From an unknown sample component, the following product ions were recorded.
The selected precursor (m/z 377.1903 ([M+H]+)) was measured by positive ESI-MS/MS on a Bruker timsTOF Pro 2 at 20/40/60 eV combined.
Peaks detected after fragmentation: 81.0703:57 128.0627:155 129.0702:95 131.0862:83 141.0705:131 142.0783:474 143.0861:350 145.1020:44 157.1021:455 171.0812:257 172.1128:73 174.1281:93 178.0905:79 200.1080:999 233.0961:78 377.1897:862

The [M+H]+ assignment implies a neutral mass of 377.1903 - 1.0073 = 376.1830 Da.
Formula: C20H28N2O3S, +2.6 ppm, RDBE 8 (one of 75 candidates at 10 ppm).
Main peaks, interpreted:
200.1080 C13H14NO+, loss of C7H15NO2S
171.0812 C12H11O+, loss of C8H18N2O2S
157.1021 C12H13+, loss of C8H16N2O3S
143.0861 C11H11+, loss of C9H18N2O3S
142.0783 C11H10+, loss of C9H19N2O3S
141.0705 C11H9+, loss of C9H20N2O3S
128.0627 C10H8+, loss of C10H21N2O3S
Assign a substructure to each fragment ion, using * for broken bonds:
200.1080 *C(=O)N1CC=C(c2cccc(C)c2)CC1
157.1021 *CC=C(CC*)c1cccc(C)c1
The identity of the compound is Cc1cccc(C2=CCN(C(=O)NC3CCC(S(C)(=O)=O)CC3)CC2)c1, formula C20H28N2O3S.
